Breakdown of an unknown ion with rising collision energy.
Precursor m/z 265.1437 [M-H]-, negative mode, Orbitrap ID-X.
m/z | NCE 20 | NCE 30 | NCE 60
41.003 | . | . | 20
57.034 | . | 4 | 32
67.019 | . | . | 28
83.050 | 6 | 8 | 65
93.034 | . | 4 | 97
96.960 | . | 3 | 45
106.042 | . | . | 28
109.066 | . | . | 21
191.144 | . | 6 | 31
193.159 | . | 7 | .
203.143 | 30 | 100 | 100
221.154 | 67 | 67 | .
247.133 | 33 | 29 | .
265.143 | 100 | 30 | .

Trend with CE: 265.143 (C15H21O4-) dominant early, 203.143 (C14H19O-) dominant late.
fragments: 247.133 C15H19O3-; 221.154 C14H21O2-; 203.143 C14H19O-; 191.144 C13H19O-; 109.066 C7H9O-; 106.042 C7H6O-; 93.034 C6H5O-; 83.050 C5H7O-
formula: C15H22O4
class: Terpene lactones
smiles: CC1=C2CC3(C)C(C)CCCC3C(O)C2(O)OC1=O
